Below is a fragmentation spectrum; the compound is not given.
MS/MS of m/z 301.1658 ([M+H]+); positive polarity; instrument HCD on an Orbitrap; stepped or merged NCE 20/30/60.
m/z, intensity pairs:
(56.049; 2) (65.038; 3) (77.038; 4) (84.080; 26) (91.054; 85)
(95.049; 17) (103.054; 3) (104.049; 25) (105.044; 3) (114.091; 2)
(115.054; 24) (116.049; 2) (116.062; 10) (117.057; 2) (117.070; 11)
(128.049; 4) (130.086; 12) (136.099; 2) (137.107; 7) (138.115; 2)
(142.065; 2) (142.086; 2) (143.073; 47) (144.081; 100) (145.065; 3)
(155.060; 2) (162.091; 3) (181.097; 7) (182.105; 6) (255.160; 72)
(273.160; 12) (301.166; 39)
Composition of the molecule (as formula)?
C16H20N4O2
Present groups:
carboxylic acid; tertiary amine; benzene ring; piperidine
What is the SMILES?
O=C(O)C1CCCCN1Cc1cn(Cc2ccccc2)nn1
